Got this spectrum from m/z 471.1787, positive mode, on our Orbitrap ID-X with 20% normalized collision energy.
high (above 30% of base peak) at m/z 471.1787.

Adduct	[M+H]+
Formula	C22H23FN6O5
